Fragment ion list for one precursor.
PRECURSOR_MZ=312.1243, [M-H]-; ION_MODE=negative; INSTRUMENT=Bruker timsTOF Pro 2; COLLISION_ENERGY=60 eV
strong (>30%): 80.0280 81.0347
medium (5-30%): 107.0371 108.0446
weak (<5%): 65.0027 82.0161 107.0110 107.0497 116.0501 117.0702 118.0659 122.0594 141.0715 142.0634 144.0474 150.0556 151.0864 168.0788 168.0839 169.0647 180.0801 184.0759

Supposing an [M-H]- ion, M works out to 312.1243 + 1.0073 = 313.1316 Da.
Entry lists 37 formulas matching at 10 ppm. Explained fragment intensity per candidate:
C18H19NO4 +0.5 ppm, 96%
C11H19N7O2S -1.7 ppm, 98%
C12H20N5O3P +3.8 ppm, 98%
C11H16FN7O3 +5.5 ppm, 98%
C14H15N7O2 +9.1 ppm, 98%
Fragment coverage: C18H19NO4 equals C14H15N7O2. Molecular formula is C18H19NO4 (+0.5 ppm, RDBE 10).
Breaking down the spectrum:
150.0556 C8H8NO2-, loss of C10H10O2
108.0446 C6H6NO-, loss of C12H12O3
81.0347 C5H5O-, loss of C13H13NO3
80.0280 C5H4O-, loss of C13H14NO3
Pretty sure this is O=C(c1ccc(C)o1)N1CCC(c2ccccc2C(=O)O)CC1 - formula checks out as C18H19NO4.
